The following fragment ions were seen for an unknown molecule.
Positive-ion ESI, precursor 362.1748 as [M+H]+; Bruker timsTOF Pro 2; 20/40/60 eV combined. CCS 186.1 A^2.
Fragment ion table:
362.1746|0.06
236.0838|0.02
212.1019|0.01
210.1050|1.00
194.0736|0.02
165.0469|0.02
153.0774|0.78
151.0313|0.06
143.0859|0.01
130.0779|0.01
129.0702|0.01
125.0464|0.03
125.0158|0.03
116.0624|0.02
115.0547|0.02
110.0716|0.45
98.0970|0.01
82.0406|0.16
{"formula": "C18H24ClN5O", "groups": "urea; benzene ring; piperidine; aryl chloride", "smiles": "CCn1ncnc1CNC(=O)N1CCC(C)(c2cccc(Cl)c2)CC1"}
